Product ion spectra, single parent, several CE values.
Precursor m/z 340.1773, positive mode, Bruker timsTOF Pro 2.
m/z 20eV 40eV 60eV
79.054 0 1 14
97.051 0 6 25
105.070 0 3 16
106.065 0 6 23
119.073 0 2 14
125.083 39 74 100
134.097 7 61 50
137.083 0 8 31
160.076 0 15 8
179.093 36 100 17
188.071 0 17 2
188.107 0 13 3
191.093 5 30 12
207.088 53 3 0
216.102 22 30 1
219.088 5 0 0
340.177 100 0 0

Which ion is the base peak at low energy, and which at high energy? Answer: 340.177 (C18H22N5O2+) and 125.083 (C5H9N4+), respectively.
PRECURSOR_TYPE:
[M+H]+
Assign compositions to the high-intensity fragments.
216.102 C13H14NO2+, 207.088 C9H11N4O2+, 191.093 C9H11N4O+, 188.107 C12H14NO+, 188.071 C11H10NO2+, 179.093 C8H11N4O+, 160.076 C10H10NO+, 137.083 C6H9N4+
Molecular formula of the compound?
C18H21N5O2
Assigned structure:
CCc1cccc(N2CC(C(=O)N3CCCn4ncnc43)CC2=O)c1
